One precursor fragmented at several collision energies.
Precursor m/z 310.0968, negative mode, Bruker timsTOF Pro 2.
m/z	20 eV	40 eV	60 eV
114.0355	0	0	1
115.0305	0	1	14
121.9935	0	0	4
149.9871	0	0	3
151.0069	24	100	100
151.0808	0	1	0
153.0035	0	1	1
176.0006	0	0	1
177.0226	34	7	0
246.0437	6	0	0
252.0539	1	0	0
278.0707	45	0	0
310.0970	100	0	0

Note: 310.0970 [C14H17ClN3O3-] is the top peak at low CE, replaced by 151.0069 [C7H4ClN2-] once the energy is high.
ADDUCT: [M-H]-
FRAGMENTS: 278.0707 C13H13ClN3O2-, 151.0069 C7H4ClN2-, 115.0305 C7H3N2-
FORMULA: C14H18ClN3O3
SMILES: COCCN(CCOC)C(=O)c1n[nH]c2ccc(Cl)cc12
NAME: 5-chloro-N,N-bis(2-methoxyethyl)-1H-indazole-3-carboxamide
